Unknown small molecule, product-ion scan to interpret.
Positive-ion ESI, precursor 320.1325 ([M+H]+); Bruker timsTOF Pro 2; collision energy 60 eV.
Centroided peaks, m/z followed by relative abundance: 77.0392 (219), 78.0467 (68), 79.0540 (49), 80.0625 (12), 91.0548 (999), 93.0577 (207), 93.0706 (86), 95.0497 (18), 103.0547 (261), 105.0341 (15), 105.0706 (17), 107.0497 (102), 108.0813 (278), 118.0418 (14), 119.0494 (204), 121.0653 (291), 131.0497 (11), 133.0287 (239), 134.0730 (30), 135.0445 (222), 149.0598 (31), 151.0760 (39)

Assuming [M+H]+, what neutral mass results? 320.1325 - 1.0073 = 319.1252 Da.
Only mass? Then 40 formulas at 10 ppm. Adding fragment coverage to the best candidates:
C10H21N7OS2 +1.0 ppm, 100%
C12H16F3N5O2 -1.2 ppm, 100%
C17H21NO3S +3.2 ppm, 100%
C14H17N5O4 -8.9 ppm, 100%
While C17H21NO3S and C14H17N5O4 explain an equal share of the peaks, the assignment goes to C17H21NO3S (+3.2 ppm, RDBE 8).
Fragment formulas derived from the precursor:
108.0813 C7H10N+, loss of C10H12O3S
103.0547 C8H7+, loss of C9H15NO3S
93.0577 C6H7N+, loss of C11H15O3S
91.0548 C7H7+, loss of C10H15NO3S; benzyl/tropylium
77.0392 C6H5+, loss of C11H17NO3S; phenyl
The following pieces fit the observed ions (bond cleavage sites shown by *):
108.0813 *Nc1cccc(C)c1
93.0577 *Nc1cccc(*)c1
91.0548 *c1cccc(C)c1
77.0392 *c1cccc(*)c1
The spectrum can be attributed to N-[1-(4-methanesulfonyl-3-methoxyphenyl)ethyl]-3-methylaniline, C17H21NO3S, COc1cc(C(C)Nc2cccc(C)c2)ccc1S(C)(=O)=O.
